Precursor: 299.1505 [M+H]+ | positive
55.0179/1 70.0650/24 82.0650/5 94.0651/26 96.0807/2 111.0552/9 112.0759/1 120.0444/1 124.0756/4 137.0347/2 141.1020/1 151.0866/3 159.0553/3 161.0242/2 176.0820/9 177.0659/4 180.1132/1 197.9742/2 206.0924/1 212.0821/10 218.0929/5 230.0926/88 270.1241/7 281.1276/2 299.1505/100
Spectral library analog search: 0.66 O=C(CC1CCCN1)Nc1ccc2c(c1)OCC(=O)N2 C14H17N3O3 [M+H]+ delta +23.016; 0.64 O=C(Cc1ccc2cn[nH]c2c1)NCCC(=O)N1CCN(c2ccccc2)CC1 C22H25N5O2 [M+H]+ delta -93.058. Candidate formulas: C16H18N4O2 (+0.8 ppm), C9H18N10S (-1.5 ppm), C10H24Cl2N6 (-2.4 ppm); 13 CHNOPSFCl formulas within 5 ppm. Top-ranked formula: C16H18N4O2. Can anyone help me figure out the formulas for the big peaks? 230.0926 C12H12N3O2+, 212.0821 C12H10N3O+, 176.0820 C9H10N3O+, 94.0651 C6H8N+, 70.0650 C4H8N+. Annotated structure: o1nc(CC(=O)Nc2ccccc2)nc1C1CC12CCNC2. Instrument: Orbitrap ID-X. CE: NCE 20.
